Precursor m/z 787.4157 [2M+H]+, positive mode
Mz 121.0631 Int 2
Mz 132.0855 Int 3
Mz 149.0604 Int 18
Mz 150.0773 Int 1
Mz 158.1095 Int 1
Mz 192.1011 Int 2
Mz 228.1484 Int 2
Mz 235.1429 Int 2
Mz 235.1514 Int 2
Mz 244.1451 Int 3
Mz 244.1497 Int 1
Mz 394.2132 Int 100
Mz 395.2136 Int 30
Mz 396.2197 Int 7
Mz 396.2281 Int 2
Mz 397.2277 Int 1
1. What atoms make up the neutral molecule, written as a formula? C23H27N3O3
2. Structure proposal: CCOc1ccccc1C(=O)N1CCN(C2CCc3ccccc3NC2=O)CC1
3. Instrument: Bruker timsTOF Pro 2
4. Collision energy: stepped 20/40/60 eV
5. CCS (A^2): 288.6
